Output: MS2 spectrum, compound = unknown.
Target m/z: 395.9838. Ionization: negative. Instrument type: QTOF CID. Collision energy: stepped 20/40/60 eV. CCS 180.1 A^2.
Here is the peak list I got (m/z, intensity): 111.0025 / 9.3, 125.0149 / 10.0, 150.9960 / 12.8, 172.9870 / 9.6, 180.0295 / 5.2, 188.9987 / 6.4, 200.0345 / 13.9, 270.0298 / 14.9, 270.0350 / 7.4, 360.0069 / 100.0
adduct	[M+Cl]-
fragments	360.0069 C15H10ClF3NO2S-
formula	C15H11ClF3NO2S
smiles	O=C(CS(=O)c1ccc(Cl)cc1)Nc1ccc(C(F)(F)F)cc1
